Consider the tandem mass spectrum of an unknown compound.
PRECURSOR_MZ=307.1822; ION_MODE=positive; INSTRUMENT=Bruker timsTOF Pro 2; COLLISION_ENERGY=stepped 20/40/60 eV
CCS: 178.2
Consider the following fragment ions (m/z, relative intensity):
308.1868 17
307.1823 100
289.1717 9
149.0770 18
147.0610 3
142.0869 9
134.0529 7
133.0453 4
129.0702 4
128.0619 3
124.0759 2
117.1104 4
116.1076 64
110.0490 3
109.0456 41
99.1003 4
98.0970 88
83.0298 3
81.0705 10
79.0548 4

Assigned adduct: [M+H]+. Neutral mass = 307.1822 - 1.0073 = 306.1749 Da.
Neutral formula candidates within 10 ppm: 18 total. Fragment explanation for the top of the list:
C17H23FN2O2 +1.9 ppm, 92%
C14H24F2N2O3 -1.9 ppm, 64%
C10H20F2N8O +6.9 ppm, 78%
m/z 142.0869 fits C17H23FN2O2 (as C7H12NO2+) and rules out C10H20F2N8O.
Consensus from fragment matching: C17H23FN2O2 (+1.9 ppm error, RDBE 7).
My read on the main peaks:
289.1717 C17H22FN2O+, loss of water (H2O)
149.0770 C10H10F+, loss of C7H14N2O2
142.0869 C7H12NO2+, loss of C10H12FN
134.0529 C9H7F+, loss of C8H17N2O2
129.0702 C10H9+, loss of C7H15FN2O2
116.1076 C6H14NO+, loss of C11H10FNO
109.0456 C7H6F+, loss of C10H18N2O2; fluorobenzyl
98.0970 C6H12N+, loss of C11H12FNO2
81.0705 C6H9+, loss of C11H15FN2O2
The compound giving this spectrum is (3RS,5SR)-3-hydroxy-5-methyl-N-[(1r,3r)-3-(4-fluorophenyl)cyclobutyl]piperidine-1-carboxamide, C17H23FN2O2, SMILES C1C(NC(=O)N2CC(C)CC(O)C2)CC1c1ccc(F)cc1.
